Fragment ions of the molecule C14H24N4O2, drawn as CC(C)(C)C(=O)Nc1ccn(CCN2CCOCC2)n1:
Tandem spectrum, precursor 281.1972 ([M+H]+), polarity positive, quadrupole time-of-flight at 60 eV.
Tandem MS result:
+++ [>30%]: 114.0917 [C6H12NO+], 70.0655 [C4H8N+] | ++ [5-30%]: 84.0811 [C5H10N+], 86.0970 [C5H12N+] | + [<5%]: 68.0498 [C4H6N+]
